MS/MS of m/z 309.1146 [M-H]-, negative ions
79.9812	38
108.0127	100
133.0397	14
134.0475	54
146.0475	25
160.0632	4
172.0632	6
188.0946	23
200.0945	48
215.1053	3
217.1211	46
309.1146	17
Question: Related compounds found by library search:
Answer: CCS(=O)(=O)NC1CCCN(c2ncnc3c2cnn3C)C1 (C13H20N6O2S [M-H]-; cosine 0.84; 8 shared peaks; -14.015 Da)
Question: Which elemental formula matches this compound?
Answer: C12H18N6O2S
Question: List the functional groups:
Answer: sulfonamide, piperidine, imidazole, pyrimidine
Question: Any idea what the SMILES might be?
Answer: CCS(=O)(=O)NC1CCN(c2ncnc3nc[nH]c23)CC1
Question: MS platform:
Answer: Orbitrap ID-X
Question: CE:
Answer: NCE 45%
